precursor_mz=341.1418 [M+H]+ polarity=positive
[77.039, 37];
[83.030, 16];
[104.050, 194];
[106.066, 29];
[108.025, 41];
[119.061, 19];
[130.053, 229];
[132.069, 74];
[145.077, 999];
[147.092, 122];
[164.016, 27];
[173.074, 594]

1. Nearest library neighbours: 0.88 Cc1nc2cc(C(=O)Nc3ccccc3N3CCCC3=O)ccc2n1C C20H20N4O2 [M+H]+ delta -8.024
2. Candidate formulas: C18H17FN4O2 (+2.9 ppm), C13H17F5N4O (+6.7 ppm), C9H21ClN8O4 (-8.5 ppm); 59 CHNOPSFCl formulas within 10 ppm
3. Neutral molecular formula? C18H17FN4O2
4. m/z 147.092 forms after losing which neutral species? C9H7FN2O2
5. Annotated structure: CNC(=O)c1cc(NC(=O)c2ccc3c(c2)nc(C)n3C)ccc1F
6. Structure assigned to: N-[4-fluoro-3-(methylcarbamoyl)phenyl]-1,2-dimethyl-1H-1,3-benzodiazole-5-carboxamide
7. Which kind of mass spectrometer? Bruker timsTOF Pro 2
8. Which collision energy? 60 eV
9. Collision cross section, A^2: 178.0
